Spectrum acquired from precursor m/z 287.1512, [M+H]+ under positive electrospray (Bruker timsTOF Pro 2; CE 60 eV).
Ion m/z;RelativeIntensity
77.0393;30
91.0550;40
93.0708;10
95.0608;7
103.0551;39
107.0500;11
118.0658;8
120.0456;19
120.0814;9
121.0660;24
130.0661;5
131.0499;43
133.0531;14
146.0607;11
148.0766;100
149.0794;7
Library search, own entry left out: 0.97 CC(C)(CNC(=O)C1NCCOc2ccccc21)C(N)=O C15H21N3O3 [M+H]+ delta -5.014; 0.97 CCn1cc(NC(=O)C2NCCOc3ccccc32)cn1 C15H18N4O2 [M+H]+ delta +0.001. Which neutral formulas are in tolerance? C15H18N4O2 (+3.3 ppm), C15H26OS2 (+4.9 ppm), C12H22ClF3N2 (+5.5 ppm), C12H24F2O3S (+8.7 ppm), C10H16F2N8 (-9.3 ppm); 22 CHNOPSFCl formulas within 10 ppm. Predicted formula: C15H18N4O2. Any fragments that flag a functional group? 91.0550 = benzyl/tropylium, 77.0393 = phenyl. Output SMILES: Cc1c(NC(=O)C2NCCOc3ccccc32)cnn1C.
